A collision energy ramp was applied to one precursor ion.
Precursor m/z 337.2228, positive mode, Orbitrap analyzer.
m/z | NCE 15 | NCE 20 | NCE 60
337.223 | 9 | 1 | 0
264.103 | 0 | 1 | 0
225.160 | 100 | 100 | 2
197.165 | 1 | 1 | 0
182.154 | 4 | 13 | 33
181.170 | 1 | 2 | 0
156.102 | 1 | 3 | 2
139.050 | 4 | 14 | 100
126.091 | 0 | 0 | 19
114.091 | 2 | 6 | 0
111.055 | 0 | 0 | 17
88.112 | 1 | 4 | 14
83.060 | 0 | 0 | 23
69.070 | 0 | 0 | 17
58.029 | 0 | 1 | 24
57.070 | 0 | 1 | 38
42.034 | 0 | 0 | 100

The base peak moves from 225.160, C12H21N2O2+, at the lowest energy to 42.034, C2H4N+, at the highest.
What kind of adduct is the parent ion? [M+H]+
Provide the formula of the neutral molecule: C17H28N4O3
Translate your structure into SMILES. Cn1cc(C(=O)N2CCC(C(=O)N(C)CCCC)CC2)n(C)c1=O
